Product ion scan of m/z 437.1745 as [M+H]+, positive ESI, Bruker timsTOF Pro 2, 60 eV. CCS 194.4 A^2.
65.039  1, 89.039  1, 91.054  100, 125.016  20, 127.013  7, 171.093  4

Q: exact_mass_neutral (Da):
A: 436.1666
Q: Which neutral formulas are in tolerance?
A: C24H25ClN4O2 (+1.4 ppm), C22H24N6O2S (-2.1 ppm), C19H31ClFN2O4P (-5.0 ppm), C15H33FN2O7S2 (-9.4 ppm), C20H28F4N2S2 (+9.7 ppm); 204 CHNOPSFCl formulas within 10 ppm
Q: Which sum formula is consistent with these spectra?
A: C24H25ClN4O2
Q: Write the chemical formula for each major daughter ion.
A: 125.016 C7H6Cl+, 91.054 C7H7+
Q: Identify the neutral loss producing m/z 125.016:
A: C17H20N4O2
Q: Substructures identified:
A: amide; lactam; benzene ring; pyrazole; aryl chloride
Q: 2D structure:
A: C(c1ccccc1Cl)N1CC(C(=O)N(C)Cc2cnn(Cc3ccccc3)c2)CC1=O
